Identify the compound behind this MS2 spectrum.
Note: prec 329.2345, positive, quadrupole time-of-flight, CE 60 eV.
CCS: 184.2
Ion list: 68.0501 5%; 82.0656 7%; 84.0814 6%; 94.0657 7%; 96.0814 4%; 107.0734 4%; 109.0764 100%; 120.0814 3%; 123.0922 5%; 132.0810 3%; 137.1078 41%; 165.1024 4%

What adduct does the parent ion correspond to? [M+H]+. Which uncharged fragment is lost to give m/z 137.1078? C11H16N2O. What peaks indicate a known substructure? 84.0814 = tetrahydropyridinium (piperidine type). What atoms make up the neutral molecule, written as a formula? C19H28N4O. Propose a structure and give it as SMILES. CCn1nc(C)c(CC(=O)N2CCCCC2c2cccn2C)c1C. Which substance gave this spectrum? 2-(1-ethyl-3,5-dimethyl-1H-pyrazol-4-yl)-1-[2-(1-methyl-1H-pyrrol-2-yl)piperidin-1-yl]ethan-1-one.
